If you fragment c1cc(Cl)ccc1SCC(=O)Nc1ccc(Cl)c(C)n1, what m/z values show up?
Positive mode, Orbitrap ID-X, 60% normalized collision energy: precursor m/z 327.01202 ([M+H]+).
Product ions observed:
# S, >30%
143.03702 [C6H8ClN2+], 142.02924, 156.98724 [C7H6ClS+], 44.97950 [CHS+]
# M, 5-30%
144.02101, 155.03691 [C7H8ClN2+], 183.03185 [C8H8ClN2O+]
